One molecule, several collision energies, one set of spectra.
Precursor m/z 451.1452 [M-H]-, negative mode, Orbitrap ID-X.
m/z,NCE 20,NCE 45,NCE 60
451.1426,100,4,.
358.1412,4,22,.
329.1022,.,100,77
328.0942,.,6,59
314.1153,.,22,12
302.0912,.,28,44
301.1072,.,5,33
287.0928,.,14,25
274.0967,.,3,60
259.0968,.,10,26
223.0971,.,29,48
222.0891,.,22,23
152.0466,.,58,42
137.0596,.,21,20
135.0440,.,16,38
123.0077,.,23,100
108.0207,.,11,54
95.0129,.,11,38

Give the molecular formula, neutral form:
C23H24N4O4S
State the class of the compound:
Imidazoles
Structure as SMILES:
c1cc(NS(=O)(=O)c2ccc(OCC)cc2OCC)ccc1-c1cn2ccc(C)nc2n1
